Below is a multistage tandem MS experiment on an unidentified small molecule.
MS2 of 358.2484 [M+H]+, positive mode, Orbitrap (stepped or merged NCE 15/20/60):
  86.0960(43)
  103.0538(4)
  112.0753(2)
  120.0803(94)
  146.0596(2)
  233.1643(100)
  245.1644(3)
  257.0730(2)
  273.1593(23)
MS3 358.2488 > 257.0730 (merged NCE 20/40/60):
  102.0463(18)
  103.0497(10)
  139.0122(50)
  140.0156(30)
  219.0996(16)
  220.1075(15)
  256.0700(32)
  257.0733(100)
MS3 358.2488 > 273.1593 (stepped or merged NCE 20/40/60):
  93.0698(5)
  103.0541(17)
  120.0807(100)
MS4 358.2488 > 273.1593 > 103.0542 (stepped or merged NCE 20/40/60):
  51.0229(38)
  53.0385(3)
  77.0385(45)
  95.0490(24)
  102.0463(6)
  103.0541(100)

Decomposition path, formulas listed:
C21H32N3O2+ -(C5H11N)-> C16H21N2O2+ -(C8H14N2O2)-> C8H7+
FORMULA	C21H31N3O2
SMILES	O=C(NC1CCCCC1)NC(Cc1ccccc1)C(=O)N1CCCCC1
